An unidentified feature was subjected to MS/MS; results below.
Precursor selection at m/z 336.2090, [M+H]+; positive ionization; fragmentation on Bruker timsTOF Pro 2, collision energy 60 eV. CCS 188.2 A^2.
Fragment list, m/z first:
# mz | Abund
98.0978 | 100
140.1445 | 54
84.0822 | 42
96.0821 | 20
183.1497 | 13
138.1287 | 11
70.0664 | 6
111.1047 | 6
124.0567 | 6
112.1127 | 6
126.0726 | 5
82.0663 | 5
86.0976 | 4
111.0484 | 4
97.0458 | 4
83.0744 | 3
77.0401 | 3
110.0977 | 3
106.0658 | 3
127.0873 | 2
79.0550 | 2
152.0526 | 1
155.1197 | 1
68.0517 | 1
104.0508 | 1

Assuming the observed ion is [M+H]+, M is 336.2090 - 1.0073 = 335.2017 Da.
Elemental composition C18H26FN3O2 (+2.4 ppm, RDBE 7), picked from 22 formulas within 10 ppm.
Sub-formulas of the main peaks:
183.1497 C10H19N2O+, loss of C8H8FNO
140.1445 C9H18N+, loss of C9H9FN2O2
138.1287 C9H16N+, loss of C9H11FN2O2
124.0567 C7H7FN+, loss of C11H20N2O2
111.1047 C7H13N+, loss of C11H14FN2O2
98.0978 C6H12N+, loss of C12H15FN2O2
96.0821 C6H10N+, loss of C12H17FN2O2
84.0822 C5H10N+, loss of C13H17FN2O2; tetrahydropyridinium (piperidine type)
70.0664 C4H8N+, loss of C14H19FN2O2
Which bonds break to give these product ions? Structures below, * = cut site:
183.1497 *C(=O)NC1CCN(CCCC)CC1
140.1445 *C1CCN(CCCC)CC1
138.1287 *C1CCN(CCCC)CC1
124.0567 *Nc1cc(C)ccc1F
These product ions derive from CCCCN1CCC(NC(=O)C(=O)Nc2cc(C)ccc2F)CC1, molecular formula C18H26FN3O2.
